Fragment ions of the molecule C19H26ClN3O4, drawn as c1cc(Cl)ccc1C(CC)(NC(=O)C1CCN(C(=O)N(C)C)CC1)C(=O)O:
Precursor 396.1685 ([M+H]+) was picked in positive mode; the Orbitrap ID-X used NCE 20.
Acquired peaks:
<peaks>
{"mz": 46.065, "i": 3} C2H8N+
{"mz": 72.044, "i": 2} C3H6NO+
{"mz": 111.092, "i": 5} C6H11N2+
{"mz": 112.076, "i": 10} C6H10NO+
{"mz": 155.118, "i": 3} C8H15N2O+
{"mz": 156.065, "i": 3} C7H10NO3+
{"mz": 168.057, "i": 100} C9H11ClN+
{"mz": 182.129, "i": 5} C9H16N3O+
{"mz": 183.113, "i": 57} C9H15N2O2+
{"mz": 197.036, "i": 7} C10H10ClO2+
{"mz": 200.140, "i": 3} C9H18N3O2+
{"mz": 279.126, "i": 3} C15H20ClN2O+
{"mz": 323.116, "i": 21} C16H20ClN2O3+
{"mz": 350.163, "i": 7} C18H25ClN3O2+
{"mz": 378.158, "i": 4} C19H25ClN3O3+
{"mz": 396.168, "i": 12} C19H27ClN3O4+
</peaks>
